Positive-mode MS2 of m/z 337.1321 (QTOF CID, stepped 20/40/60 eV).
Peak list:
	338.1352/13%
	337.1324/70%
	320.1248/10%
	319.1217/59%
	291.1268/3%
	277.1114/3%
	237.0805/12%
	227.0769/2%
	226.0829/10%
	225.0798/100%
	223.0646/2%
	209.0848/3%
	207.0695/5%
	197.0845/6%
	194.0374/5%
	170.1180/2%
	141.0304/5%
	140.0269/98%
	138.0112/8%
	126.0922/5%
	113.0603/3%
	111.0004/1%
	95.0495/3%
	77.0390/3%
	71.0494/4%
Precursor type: [M+H]+
Which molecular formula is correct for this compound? C17H21ClN2O3
Substructures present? carboxylic acid; lactam; tertiary amine; benzene ring; aryl chloride
Write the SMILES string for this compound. CN(CC1(CC(=O)O)CC1)C1CCN(c2ccccc2Cl)C1=O
